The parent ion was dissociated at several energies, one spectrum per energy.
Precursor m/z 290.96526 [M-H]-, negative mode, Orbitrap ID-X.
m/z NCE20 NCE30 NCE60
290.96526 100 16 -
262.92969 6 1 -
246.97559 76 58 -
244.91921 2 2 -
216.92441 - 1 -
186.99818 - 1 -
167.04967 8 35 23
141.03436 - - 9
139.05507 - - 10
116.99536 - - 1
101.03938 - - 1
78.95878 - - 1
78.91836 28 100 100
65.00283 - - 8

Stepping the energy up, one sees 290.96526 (C13H8BrO3-) lose its lead to 78.91836 (Br-).
Question: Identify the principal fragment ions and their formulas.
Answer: 246.97559 C12H8BrO-; 167.04967 C12H7O-; 139.05507 C11H7-; 78.91836 Br-
Question: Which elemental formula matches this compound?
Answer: C13H9BrO3
Question: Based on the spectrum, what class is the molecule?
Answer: Biphenyls and derivatives
Question: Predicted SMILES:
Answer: O=C(O)c1cc(-c2ccccc2)cc(Br)c1O
Question: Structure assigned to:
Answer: 3-Bromo-5-phenylsalicylic acid
